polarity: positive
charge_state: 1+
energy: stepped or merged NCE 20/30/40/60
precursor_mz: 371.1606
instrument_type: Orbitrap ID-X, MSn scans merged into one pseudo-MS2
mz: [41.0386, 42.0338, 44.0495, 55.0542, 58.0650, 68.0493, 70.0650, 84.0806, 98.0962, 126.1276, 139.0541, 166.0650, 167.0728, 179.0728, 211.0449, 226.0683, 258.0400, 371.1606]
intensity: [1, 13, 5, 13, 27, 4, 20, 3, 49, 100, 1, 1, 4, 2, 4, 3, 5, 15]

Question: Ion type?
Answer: [M+H]+
Question: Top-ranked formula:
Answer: C21H26N2S2
Question: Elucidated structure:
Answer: CSc1ccc2c(c1)N(CCC1CCCCN1C)c1ccccc1S2
